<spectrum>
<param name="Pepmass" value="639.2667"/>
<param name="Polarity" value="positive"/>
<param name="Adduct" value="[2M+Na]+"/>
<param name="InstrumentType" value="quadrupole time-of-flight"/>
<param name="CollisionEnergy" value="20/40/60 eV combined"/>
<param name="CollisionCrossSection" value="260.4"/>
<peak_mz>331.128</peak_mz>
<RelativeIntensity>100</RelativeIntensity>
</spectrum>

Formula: C16H16N6O
Rdbe: 12
